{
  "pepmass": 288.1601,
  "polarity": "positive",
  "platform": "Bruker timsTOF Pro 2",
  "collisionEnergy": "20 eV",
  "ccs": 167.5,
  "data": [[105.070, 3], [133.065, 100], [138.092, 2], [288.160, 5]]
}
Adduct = [M+H]+
Formula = C17H21NO3
Fragments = 133.065 C9H9O+; 105.070 C8H9+
Groups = ester; lactam; benzene ring
Smiles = Cc1cc(C)cc(C(=O)OCC2CC(=O)N(C3CC3)C2)c1
